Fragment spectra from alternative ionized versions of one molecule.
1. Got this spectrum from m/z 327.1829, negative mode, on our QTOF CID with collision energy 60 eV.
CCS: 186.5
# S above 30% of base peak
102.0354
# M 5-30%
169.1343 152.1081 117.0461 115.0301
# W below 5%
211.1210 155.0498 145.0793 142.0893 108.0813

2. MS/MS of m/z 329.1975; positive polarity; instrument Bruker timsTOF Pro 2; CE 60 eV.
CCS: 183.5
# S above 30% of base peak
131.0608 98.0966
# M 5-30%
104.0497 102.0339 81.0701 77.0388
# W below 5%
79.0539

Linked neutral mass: 328.1902 from 327.1829 as [M-H]-; 328.1902 from 329.1975 as [M+H]+
Formula	C18H24N4O2
Fragments	from the [M-H]- precursor, 169.1343 C9H17N2O-, 152.1081 C9H14NO-, 117.0461 C7H5N2-, 115.0301 C7H3N2-, 102.0354 C7H4N-
Smiles	CCNC(=O)C1(NC(=O)CNc2ccc(C#N)cc2)CCCCC1
Name	1-{2-[(4-cyanophenyl)amino]acetamido}-N-ethylcyclohexane-1-carboxamide
